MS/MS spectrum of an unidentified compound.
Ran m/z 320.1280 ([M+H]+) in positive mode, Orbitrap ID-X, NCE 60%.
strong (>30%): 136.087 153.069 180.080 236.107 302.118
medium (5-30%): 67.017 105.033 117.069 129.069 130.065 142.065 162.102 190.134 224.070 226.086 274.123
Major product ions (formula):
302.118 C20H16NO2+, 274.123 C19H16NO+, 236.107 C16H14NO+, 226.086 C14H12NO2+, 180.080 C13H10N+
Determine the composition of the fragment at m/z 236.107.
C16H14NO+
What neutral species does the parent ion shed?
H2O (water) to 302.118
Write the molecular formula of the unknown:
C20H17NO3
Rings/DBs:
13
Which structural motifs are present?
ketone; benzene ring; pyridine
Translate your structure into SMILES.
CC(=O)c1c(O)c(C)c(-c2ccccc2)n(-c2ccccc2)c1=O
